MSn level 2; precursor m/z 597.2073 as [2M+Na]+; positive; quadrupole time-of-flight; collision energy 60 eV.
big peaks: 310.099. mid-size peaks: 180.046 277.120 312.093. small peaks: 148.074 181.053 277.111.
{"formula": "C15H17N3OS", "fragments": "310.099 C15H17N3NaOS+, 180.046 C7H11NNaOS+, 148.074 C7H11NNaO+", "groups": "lactam; thioether; benzene ring", "smiles": "CC(C)N1CCC(Sc2nncc3ccccc23)C1=O"}
